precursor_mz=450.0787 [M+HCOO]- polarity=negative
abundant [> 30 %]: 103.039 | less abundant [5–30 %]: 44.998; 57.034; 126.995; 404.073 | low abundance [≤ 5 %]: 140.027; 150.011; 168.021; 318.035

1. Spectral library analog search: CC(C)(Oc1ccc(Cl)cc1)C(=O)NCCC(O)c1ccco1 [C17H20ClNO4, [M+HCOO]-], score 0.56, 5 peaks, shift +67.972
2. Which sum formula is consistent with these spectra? C20H20ClNO4S
3. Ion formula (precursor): C21H21ClNO6S-
4. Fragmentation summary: 404.073 C20H19ClNO4S-, 126.995 C6H4ClO-, 57.034 C3H5O-
5. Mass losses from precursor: CH2O2 (formic acid from the adduct) to 404.073
6. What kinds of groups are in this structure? amide, alcohol, benzene ring, furan, thiophene, aryl chloride
7. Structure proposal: CC(C)(Oc1ccc(Cl)cc1)C(=O)NCC(O)c1ccc(-c2ccsc2)o1
8. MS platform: Orbitrap ID-X
9. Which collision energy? NCE 15/20/60 merged
